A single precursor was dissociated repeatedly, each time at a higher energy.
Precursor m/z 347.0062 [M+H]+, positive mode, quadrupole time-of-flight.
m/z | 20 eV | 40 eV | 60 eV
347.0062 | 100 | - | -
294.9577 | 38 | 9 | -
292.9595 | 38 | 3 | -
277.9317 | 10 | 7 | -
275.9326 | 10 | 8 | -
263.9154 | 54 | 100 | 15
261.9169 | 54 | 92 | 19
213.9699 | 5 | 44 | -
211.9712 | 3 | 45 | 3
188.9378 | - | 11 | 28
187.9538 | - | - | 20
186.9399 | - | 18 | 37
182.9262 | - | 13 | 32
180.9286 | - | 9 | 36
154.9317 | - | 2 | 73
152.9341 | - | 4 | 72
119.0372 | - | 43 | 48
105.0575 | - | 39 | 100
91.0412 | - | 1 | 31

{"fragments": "292.9595 C8H10BrN2O3S+; 261.9169 C7H5BrNO3S+; 211.9712 C8H7BrNO+; 180.9286 C7H2BrO+; 152.9341 C6H2Br+", "formula": "C12H15BrN2O3S", "smiles": "CN(C(=O)c1ccc(Br)c(S(N)(=O)=O)c1)C1CCC1", "name": "4-bromo-N-cyclobutyl-N-methyl-3-sulfamoylbenzamide"}
